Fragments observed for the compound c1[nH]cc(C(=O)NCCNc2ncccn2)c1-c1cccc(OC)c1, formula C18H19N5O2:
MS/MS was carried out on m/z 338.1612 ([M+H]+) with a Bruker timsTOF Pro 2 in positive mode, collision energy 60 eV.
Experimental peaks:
102.047: 16.9
115.055: 22.5
122.072: 47.9
129.058: 66.1
130.041: 9.5
141.057: 10.7
142.065: 11.2
143.073: 6.1
145.065: 35.7
157.053: 100.0
172.076: 34.0
185.048: 48.8
200.071: 30.4
CCS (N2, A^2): 182.9
